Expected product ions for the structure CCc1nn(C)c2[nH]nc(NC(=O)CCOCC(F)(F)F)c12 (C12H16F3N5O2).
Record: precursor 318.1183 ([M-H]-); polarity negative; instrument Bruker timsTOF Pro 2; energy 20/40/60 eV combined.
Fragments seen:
m/z | INTENSITY | Annotation
----- | ----- | -----
68.9966 | 3 | CF3-
119.0368 | 13 | C5H3N4-
120.0559 | 3 | C6H6N3-
134.0602 | 45 | 
147.0675 | 3 | C7H7N4-
149.0837 | 78 | C7H9N4-
190.0732 | 8 | C8H8N5O-
218.1048 | 36 | C10H12N5O-
318.1190 | 100 | C12H15F3N5O2-
